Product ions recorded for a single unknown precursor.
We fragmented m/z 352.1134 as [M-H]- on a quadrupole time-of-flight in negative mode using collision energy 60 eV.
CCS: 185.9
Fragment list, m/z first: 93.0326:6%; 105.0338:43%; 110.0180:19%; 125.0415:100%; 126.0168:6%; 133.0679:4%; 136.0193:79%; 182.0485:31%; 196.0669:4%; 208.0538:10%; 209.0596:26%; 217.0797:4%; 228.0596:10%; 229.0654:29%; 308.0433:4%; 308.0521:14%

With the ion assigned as [M-H]-, the free molecule has mass 352.1134 + 1.0073 = 353.1207.
81 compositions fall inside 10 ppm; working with C16H20FN3O3S (-0.7 ppm; RDBE 8).
Explaining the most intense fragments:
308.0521 C13H11FN3O3S-, loss of C3H8
125.0415 C7H6FO-, loss of C9H13N3O2S
105.0338 C7H5O-, loss of C9H14FN3O2S
Confirmed: c1(OC)ccc(S(=O)(=O)Nc2ccc(N(CC)CC)nc2)c(F)c1 (C16H20FN3O3S).
